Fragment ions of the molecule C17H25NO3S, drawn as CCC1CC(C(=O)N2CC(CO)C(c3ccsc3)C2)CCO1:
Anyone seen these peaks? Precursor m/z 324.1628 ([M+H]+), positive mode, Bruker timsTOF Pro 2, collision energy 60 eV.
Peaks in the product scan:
77.0396 / 0.12 = C6H5+ | 79.0547 / 0.12 = C6H7+ | 91.0549 / 0.15 = C7H7+ | 95.0860 / 0.25 = C7H11+ | 97.0115 / 1.00 = C5H5S+ | 103.0552 / 0.20 = C8H7+ | 105.0709 / 0.12 = C8H9+ | 111.0271 / 0.11 = C6H7S+ | 115.0550 / 0.65 | 123.0270 / 0.61 = C7H7S+ | 134.0195 / 0.63 = C8H6S+ | 135.0270 / 0.24 = C8H7S+ | 137.0429 / 0.37 = C8H9S+ | 147.0278 / 0.13 = C9H7S+ | 149.0429 / 0.22 = C9H9S+ | 250.0902 / 0.35 = C13H16NO2S+
